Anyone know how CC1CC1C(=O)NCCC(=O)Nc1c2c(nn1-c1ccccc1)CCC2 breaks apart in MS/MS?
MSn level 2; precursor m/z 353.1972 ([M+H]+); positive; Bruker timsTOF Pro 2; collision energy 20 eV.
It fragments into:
353.1978 : 100 <C20H25N4O2+>
200.1190 : 58 <C12H14N3+>
271.1562 : 21 <C15H19N4O+>
254.1298 : 16 <C15H16N3O+>
154.0868 : 9 <C8H12NO2+>
83.0500 : 2 <C5H7O+>
Ion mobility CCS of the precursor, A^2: 185.1
